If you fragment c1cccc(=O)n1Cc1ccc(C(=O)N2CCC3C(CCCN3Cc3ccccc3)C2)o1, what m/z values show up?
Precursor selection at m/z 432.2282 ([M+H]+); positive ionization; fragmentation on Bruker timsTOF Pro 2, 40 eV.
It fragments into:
mass  relative abundance
186.1285  1000
91.0542  310
255.1497  198
337.1904  131
165.1027  89
184.1131  80
139.0867  31
81.0333  30
117.0702  29
137.1079  29
309.1957  26
160.1124  22
200.1078  21
172.1124  21
CCS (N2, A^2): 196.2
